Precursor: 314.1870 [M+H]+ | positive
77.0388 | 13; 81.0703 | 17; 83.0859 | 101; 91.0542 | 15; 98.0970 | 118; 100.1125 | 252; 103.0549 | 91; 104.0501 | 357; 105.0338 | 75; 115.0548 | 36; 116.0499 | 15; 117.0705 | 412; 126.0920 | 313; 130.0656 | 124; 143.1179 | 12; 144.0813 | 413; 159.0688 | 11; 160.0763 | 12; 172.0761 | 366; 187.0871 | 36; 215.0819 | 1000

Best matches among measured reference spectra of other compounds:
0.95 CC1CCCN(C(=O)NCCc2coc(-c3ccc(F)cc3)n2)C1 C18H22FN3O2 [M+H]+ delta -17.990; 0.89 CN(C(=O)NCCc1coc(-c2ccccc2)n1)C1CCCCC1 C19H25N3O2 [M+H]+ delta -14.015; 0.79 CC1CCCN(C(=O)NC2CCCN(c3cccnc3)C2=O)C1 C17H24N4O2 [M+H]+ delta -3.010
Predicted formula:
C18H23N3O2
Translate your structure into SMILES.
O=C(NCCc1coc(-c2ccccc2)n1)N1CCCCCC1
Known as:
N-[2-(2-phenyl-1,3-oxazol-4-yl)ethyl]azepane-1-carboxamide
Which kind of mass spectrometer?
Bruker timsTOF Pro 2
Which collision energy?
40 eV
CCS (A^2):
173.3
